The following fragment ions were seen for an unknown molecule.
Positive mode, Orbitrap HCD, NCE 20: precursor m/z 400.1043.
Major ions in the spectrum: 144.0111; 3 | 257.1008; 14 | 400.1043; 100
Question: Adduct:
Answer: [M+H]+
Question: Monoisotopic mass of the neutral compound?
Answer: 399.0977
Question: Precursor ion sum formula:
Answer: C16H17F3N5O2S+
Question: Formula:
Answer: C16H16F3N5O2S
Question: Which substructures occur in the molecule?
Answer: sulfonamide; pyridine; pyrrolidine; pyrimidine; trifluoromethyl
Question: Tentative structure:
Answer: O=S(=O)(c1cccnc1)N1CC2CN(c3nccc(C(F)(F)F)n3)CC2C1
